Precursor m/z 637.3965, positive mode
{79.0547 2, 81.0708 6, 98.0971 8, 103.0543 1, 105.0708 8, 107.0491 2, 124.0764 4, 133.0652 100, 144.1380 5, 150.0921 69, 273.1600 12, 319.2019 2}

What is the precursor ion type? [2M+H]+
What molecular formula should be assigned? C18H26N2O3
SMILES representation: CCOC1CC(CCNC(=O)NC2COc3ccccc3C2)C1
Instrument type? Bruker timsTOF Pro 2
Collision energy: 60 eV
Collision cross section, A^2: 257.3
